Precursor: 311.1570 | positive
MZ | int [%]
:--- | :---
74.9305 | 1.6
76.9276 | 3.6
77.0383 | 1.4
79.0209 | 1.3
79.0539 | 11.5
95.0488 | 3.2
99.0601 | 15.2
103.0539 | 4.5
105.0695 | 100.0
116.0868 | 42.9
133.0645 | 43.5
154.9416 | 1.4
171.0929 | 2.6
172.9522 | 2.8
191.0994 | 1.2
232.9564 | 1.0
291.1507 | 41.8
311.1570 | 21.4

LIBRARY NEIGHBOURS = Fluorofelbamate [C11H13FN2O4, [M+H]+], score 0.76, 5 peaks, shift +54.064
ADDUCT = [M+H]+
NEUTRAL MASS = 310.1493
FORMULA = C16H20F2N2O2
FRAGMENTS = 291.1507 C16H20FN2O2+, 133.0645 C9H9O+, 116.0868 C6H11FN+, 105.0695 C8H9+, 99.0601 C6H8F+
NEUTRAL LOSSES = FH (hydrogen fluoride) to 291.1507
RDBE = 7
SMILES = O=C(NCc1ccc2c(c1)COC2)NC1CCC(F)(F)CC1
INSTRUMENT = Orbitrap ID-X
COLLISION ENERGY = merged NCE 20/30/60
